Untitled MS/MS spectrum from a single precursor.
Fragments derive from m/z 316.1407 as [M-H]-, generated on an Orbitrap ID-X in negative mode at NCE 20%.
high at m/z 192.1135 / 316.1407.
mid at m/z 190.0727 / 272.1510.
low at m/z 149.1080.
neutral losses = CO2 (carbon dioxide) to 272.1510
formula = C15H19N5O3
rdbe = 9
smiles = O=C(O)Cn1ccc(NC(=O)c2cnn(C3CCCCC3)c2)n1
name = 2-[3-(1-cyclohexyl-1H-pyrazole-4-amido)-1H-pyrazol-1-yl]acetic acid
